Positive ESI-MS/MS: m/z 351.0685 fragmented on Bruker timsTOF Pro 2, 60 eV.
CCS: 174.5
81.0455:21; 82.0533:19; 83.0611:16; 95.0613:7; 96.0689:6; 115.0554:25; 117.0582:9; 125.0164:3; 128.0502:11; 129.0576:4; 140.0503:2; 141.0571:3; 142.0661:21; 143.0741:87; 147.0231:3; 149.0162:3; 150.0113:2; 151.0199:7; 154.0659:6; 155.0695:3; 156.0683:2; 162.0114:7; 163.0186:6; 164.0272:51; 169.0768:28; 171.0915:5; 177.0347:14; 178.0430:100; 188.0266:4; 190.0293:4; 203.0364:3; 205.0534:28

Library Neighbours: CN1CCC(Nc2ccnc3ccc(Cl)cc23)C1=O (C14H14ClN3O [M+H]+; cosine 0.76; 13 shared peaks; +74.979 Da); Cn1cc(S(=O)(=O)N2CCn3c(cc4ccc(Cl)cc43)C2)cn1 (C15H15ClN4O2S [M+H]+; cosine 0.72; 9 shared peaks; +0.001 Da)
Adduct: [M+H]+
Formula: C15H15ClN4O2S
Smiles: Cn1cnc(S(=O)(=O)N2CCn3c(cc4ccc(Cl)cc43)C2)c1
